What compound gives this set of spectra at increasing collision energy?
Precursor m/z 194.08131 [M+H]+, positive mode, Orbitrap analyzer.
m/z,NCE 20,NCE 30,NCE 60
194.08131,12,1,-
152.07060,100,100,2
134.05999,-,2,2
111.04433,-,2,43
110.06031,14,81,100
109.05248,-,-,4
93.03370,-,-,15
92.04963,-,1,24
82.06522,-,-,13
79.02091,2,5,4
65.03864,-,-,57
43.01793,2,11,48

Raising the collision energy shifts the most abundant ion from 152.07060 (C8H10NO2+) to 110.06031 (C6H8NO+).
Formula	C10H11NO3
Class	Benzenoids > Phenol esters
Name	Diacetamate
Smiles	CC(=O)Nc1ccc(OC(C)=O)cc1
